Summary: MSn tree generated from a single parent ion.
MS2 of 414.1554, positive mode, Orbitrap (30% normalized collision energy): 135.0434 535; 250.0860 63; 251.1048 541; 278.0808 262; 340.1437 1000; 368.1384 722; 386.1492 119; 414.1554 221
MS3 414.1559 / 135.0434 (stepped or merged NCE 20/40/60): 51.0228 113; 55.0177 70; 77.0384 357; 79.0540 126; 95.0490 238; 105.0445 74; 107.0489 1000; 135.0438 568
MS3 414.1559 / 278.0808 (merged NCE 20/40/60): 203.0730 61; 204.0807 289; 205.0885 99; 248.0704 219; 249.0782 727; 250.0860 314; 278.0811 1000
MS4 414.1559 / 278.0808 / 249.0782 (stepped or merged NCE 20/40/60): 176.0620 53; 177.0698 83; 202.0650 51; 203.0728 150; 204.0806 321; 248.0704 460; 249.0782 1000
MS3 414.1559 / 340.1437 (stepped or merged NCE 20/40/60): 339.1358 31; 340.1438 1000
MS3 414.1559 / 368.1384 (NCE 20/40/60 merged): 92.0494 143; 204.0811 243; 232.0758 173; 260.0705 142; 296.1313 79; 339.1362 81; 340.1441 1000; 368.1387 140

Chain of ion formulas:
C23H20N5O3+, minus C15H13N5O gives C8H7O2+
C23H20N5O3+, minus H2N2O gives C23H18N3O2+
Question: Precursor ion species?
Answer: [M+H]+
Question: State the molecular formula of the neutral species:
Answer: C23H19N5O3
Question: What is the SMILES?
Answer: O=C(O)c1ccc(Cn2cc(-c3ccc(C(=O)NCc4cccnc4)cc3)nn2)cc1
